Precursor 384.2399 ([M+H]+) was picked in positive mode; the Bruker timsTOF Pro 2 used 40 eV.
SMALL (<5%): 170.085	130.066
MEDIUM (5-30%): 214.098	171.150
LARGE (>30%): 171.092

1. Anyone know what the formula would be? C21H29N5O2
2. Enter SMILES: Cn1ccnc1C(NC(=O)N1CCN(CC2CCCO2)CC1)c1ccccc1
